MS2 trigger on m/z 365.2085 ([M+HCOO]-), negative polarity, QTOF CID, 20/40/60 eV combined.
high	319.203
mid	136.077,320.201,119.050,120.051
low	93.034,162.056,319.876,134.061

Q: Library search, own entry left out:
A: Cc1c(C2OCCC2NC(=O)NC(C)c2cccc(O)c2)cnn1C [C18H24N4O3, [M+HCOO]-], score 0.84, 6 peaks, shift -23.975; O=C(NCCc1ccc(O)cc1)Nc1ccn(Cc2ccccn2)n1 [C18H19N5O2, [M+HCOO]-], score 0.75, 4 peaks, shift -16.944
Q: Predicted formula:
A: C18H28N2O3
Q: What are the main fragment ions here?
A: 319.203 C18H27N2O3-, 136.077 C8H10NO-, 119.050 C8H7O-
Q: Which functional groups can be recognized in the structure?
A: phenol; urea; benzene ring
Q: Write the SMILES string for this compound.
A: C1(CNC(=O)NC(C)c2cccc(O)c2)CCOC1C(C)(C)C
